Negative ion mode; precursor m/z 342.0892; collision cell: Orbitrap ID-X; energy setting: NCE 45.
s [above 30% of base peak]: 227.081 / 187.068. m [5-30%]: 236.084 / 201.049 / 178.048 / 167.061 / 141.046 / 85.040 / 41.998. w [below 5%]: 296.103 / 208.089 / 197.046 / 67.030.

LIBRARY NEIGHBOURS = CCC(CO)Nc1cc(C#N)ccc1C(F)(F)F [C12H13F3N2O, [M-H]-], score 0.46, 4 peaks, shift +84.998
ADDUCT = [M-H]-
CANDIDATE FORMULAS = C15H16F3N3OS (-0.4 ppm), C11H15FN7O3P (+2.0 ppm), C18H15F2N3S (+2.9 ppm), C12H17N5O5S (+4.2 ppm); 44 CHNOPSFCl formulas within 5 ppm
FORMULA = C15H16F3N3OS
FRAGMENTS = 227.081 C11H10F3N2-, 187.068 C11H8FN2-, 178.048 C10H6F2N-, 167.061 C11H7N2-, 85.040 C3H5N2O-
DIAGNOSTIC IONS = 41.998 = cyanate
SMILES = O=C(NCCc1c(C(F)(F)F)[nH]c2ccccc12)C1CSCN1
